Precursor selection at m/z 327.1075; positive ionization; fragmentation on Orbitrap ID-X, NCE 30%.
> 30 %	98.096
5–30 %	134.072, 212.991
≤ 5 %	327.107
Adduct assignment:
[M+H]+
Molecular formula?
C15H23BrN2O
Q: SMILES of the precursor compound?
CCOc1ccc(Br)cc1CNCC1CCNCC1
